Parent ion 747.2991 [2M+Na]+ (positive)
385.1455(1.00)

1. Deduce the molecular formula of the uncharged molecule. C18H20F2N4O2
2. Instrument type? Bruker timsTOF Pro 2
3. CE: 40 eV
4. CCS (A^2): 265.5
